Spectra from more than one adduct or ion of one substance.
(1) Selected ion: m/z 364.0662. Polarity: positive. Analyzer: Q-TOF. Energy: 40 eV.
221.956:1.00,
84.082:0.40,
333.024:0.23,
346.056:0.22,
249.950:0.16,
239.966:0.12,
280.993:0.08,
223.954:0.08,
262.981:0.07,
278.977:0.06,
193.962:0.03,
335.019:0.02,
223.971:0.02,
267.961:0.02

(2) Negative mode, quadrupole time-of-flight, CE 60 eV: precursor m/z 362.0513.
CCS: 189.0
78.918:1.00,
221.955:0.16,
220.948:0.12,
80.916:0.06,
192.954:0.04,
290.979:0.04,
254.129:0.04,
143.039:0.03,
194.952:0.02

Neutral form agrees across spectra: 363.0589 from 364.0662 as [M+H]+; 363.0586 from 362.0513 as [M-H]-.
Question: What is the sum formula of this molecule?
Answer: C16H18BrN3O2
Question: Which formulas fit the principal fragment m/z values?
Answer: from the [M+H]+ precursor, 346.056 C16H17BrN3O+, 333.024 C15H14BrN2O2+, 249.950 C10H5BrNO2+, 221.956 C9H5BrNO+, 84.082 C5H10N+
Question: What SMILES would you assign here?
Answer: CNC1CCCN(C(=O)c2cc(=O)c3cc(Br)ccc3[nH]2)C1
